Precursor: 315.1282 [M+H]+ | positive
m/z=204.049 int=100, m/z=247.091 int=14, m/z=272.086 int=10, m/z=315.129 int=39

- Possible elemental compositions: C14H25Cl2FO2 (-2.0 ppm), C16H18N4OS (+2.5 ppm), C13H16F6N2 (-2.7 ppm), C21H15FN2 (-3.2 ppm); 45 CHNOPSFCl formulas within 10 ppm
- Predicted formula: C16H18N4OS
- Main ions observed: 247.091 C13H15N2OS+; 204.049 C11H10NOS+
- Functional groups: methoxy; secondary amine; benzene ring; pyrazole; thiazole
- Structure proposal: COc1cccc(-c2nc(CNCCn3cccn3)cs2)c1
- Instrument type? Bruker timsTOF Pro 2
- Which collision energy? 20 eV
- CCS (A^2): 174.1
